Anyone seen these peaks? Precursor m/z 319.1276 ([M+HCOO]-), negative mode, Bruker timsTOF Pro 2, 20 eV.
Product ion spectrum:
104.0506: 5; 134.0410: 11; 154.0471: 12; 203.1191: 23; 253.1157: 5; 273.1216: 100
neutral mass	274.1293
candidate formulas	C13H17F3N2O (+0.4 ppm), C15H21ClF2 (-2.1 ppm), C11H22N4S2 (+2.9 ppm), C10H18F4N2O2 (-3.8 ppm), C6H14F4N8 (+6.0 ppm); 19 CHNOPSFCl formulas within 10 ppm
formula	C13H17F3N2O
fragments	273.1216 C13H16F3N2O-; 203.1191 C12H15N2O-; 154.0471 C8H6F2N-
neutral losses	CH2O2 (formic acid from the adduct) to 273.1216
name	3-(butan-2-yl)-1-(2,2,2-trifluoro-1-phenylethyl)urea
smiles	CCC(C)NC(=O)NC(c1ccccc1)C(F)(F)F
